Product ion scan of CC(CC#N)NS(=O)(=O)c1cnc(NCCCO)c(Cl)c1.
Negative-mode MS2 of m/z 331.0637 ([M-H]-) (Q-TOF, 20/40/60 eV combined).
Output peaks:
STRONG, >30%: 264.0216	290.0371	331.0638 | MEDIUM, 5-30%: 127.0072	205.9799 | WEAK, <5%: 91.0304	125.9988	189.9611	190.9685	217.9793
